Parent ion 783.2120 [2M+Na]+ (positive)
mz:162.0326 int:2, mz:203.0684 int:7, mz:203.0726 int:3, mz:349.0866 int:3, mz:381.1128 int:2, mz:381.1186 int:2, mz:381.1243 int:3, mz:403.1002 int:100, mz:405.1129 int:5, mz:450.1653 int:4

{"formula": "C17H15F3N4O3", "rdbe": "11", "smiles": "COCC(NC(=O)c1ccc2n[nH]c(=O)n2c1)c1cccc(C(F)(F)F)c1", "instrument": "Bruker timsTOF Pro 2", "collision_energy": "20/40/60 eV combined", "ccs": "257.0"}
